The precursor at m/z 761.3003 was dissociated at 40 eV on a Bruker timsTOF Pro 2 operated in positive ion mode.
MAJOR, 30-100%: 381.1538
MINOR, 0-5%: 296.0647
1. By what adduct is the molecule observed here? [2M+H]+
2. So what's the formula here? C18H19F3N4O2
3. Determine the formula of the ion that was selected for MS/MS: C36H39F6N8O4+
4. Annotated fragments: 381.1538 C18H20F3N4O2+; 296.0647 C13H9F3N3O2+
5. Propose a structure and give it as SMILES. O=C(Nc1cccc(C(=O)N2CCCCC2)c1)c1cnn(CC(F)(F)F)c1
